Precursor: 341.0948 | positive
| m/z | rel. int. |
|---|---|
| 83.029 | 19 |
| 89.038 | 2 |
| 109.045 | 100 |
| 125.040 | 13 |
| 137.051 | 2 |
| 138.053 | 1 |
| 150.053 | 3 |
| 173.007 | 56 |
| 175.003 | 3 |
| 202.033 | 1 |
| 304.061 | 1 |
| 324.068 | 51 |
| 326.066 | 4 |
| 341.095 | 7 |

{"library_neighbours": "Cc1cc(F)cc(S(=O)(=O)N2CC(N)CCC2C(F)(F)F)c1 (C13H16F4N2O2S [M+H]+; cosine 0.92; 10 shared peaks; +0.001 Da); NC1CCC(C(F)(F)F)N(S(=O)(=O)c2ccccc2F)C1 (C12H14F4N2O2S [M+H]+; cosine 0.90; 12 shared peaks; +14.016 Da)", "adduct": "[M+H]+", "neutral_mass": "340.0869", "formula": "C13H16F4N2O2S", "diagnostic_ions": "109.045 = fluorobenzyl", "smiles": "Cc1cccc(S(=O)(=O)N2CC(N)CCC2C(F)(F)F)c1F", "instrument": "Bruker timsTOF Pro 2", "collision_energy": "stepped 20/40/60 eV", "ccs": "165.2"}
